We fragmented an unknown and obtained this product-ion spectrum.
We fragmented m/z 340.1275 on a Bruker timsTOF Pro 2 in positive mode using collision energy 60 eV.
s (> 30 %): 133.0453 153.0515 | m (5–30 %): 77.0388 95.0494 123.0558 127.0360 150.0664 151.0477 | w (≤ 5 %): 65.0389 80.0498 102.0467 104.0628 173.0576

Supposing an [M+H]+ ion, M works out to 340.1275 - 1.0073 = 339.1202 Da.
formula_candidates=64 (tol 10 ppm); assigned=C16H16F3N3O2; error=+2.2 ppm; rdbe=9
What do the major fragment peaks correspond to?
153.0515 C9H7F2+, loss of C7H10FN3O2
150.0664 C7H8N3O+, loss of C9H9F3O
133.0453 C9H6F+, loss of C7H11F2N3O2
127.0360 C7H5F2+, loss of C9H12FN3O2
123.0558 C6H7N2O+, loss of C10H10F3NO
77.0388 C6H5+, loss of C10H12F3N3O2; phenyl
Candidate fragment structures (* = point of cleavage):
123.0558 *c1c(C)c(C)n[nH]c1=O
77.0388 *c1ccc(*)cc1
Hence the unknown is Cc1n[nH]c(=O)c(C(=O)NCCc2ccc(C(F)(F)F)cc2)c1C, corresponding to C16H16F3N3O2.
